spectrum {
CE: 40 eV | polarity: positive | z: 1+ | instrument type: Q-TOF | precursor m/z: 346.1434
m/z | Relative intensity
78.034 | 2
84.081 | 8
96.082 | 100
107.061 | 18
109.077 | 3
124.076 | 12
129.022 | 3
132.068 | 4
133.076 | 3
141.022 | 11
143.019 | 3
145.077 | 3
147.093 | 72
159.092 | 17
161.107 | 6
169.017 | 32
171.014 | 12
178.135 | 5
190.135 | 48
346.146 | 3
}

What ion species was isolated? [M+H]+
Possible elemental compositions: C13H29FNO2PS2 (0.0 ppm), C17H20ClN5O (+1.4 ppm), C12H17F6N5 (-7.8 ppm), C11H27N3O5S2 (-9.0 ppm), C16H25FNO2PS (+9.7 ppm); 65 CHNOPSFCl formulas within 10 ppm
Formula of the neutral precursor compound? C17H20ClN5O
Which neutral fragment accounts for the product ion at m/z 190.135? C6H5ClN2O
Predicted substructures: amide, tertiary amine, pyridine, pyrrolidine, aryl chloride
What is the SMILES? O=C(CN1CCC(CNc2ccccn2)C1)Nc1ccc(Cl)cn1
